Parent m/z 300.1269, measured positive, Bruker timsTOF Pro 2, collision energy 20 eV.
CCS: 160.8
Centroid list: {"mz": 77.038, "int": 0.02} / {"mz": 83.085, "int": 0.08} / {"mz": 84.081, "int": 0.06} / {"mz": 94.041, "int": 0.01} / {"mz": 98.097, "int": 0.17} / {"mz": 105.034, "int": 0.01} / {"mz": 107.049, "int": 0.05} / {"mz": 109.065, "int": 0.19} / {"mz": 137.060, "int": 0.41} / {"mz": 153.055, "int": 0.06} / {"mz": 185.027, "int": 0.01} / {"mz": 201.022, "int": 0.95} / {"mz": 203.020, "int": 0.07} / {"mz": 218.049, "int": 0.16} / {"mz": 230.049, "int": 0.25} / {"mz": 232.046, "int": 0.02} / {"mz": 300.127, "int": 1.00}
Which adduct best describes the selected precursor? [M+H]+. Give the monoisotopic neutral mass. 299.1191. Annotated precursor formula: C14H22NO4S+. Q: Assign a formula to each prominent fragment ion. 230.049 C9H12NO4S+; 201.022 C8H9O4S+; 137.060 C8H9O2+; 109.065 C7H9O+; 98.097 C6H12N+. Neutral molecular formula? C14H21NO4S. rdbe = 5. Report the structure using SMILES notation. COc1ccc(OC)c(S(=O)(=O)N2CCCCC2C)c1.
